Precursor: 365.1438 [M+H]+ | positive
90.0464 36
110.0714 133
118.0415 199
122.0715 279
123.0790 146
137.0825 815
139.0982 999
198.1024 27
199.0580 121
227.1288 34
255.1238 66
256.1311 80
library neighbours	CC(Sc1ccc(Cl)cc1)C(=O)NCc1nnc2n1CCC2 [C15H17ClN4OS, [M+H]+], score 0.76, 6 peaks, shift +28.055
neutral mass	364.1358
formula	C20H20N4OS
fragments	139.0982 C6H11N4+; 137.0825 C6H9N4+; 122.0715 C6H8N3+
smiles	O=C(NCc1nnc2n1CCC2)C(Sc1ccccc1)c1ccccc1
instrument	Bruker timsTOF Pro 2
collision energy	40 eV
ccs	185.8
